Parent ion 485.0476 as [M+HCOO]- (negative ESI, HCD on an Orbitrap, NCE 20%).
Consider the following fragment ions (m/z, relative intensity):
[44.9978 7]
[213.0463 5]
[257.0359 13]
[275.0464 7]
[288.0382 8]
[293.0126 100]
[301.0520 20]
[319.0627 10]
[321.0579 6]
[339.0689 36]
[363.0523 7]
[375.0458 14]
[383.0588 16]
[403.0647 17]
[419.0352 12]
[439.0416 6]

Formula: C18H12ClF3N4O4
Smiles: Nc1nc(-n2cc(C(=O)O)c(=O)c3cc(F)c(N4CC(O)C4)c(Cl)c32)c(F)cc1F
Name: Delafloxacin
